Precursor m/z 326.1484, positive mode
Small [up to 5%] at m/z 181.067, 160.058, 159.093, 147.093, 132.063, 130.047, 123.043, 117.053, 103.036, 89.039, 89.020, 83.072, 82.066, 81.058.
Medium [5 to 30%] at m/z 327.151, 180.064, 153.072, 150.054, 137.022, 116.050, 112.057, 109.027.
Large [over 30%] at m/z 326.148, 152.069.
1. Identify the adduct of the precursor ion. [M+H]+
2. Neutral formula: C16H18F3N3O
3. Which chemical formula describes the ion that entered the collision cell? C16H19F3N3O+
4. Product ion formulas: 180.064 C7H9F3NO+, 152.069 C6H9F3N+, 150.054 C6H7F3N+, 137.022 C5H4F3O+, 109.027 C4H4F3+
5. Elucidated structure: CN1CC(C(=O)N(C)Cc2cccc(C#N)c2)C(C(F)(F)F)C1
6. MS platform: Bruker timsTOF Pro 2
7. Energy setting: stepped 20/40/60 eV
8. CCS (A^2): 173.1
